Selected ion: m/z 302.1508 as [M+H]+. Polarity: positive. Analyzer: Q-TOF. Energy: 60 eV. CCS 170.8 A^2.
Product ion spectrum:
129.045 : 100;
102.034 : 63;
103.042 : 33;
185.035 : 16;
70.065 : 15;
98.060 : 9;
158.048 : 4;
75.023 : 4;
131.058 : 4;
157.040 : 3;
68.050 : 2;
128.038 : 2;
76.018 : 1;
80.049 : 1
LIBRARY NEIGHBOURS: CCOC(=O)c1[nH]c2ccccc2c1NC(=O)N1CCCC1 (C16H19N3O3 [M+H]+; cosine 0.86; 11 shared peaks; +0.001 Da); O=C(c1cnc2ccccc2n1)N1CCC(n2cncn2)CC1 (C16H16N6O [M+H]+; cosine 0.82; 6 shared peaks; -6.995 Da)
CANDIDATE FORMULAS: C16H19N3O3 (+2.9 ppm), C10H21F2N3O5 (-4.7 ppm), C14H16FN7 (-5.3 ppm), C10H20N7O2P (+6.4 ppm); 30 CHNOPSFCl formulas within 10 ppm
FORMULA: C16H19N3O3
GROUPS: ester; urea; benzene ring; indole
SMILES: C=CCN(C)C(=O)Nc1c(C(=O)OCC)[nH]c2ccccc12
